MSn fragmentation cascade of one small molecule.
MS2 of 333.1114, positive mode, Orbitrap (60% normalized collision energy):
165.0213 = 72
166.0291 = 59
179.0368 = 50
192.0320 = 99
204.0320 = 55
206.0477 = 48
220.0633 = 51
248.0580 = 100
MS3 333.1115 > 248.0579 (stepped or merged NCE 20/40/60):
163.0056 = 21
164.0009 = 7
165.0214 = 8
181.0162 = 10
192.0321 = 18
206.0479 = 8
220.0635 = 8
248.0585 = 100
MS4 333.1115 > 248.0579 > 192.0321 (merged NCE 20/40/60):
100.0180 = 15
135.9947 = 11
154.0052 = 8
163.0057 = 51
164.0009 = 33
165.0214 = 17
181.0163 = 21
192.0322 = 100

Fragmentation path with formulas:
C16H18ClN4O2+ -(C4H7NO)-> C12H11ClN3O+ -(C3H4O)-> C9H7ClN3+
Adduct: [M+H]+
Formula: C16H17ClN4O2
Smiles: O=C(NC1CC1)C1CN(c2cnc3cc(Cl)ccc3n2)CCO1
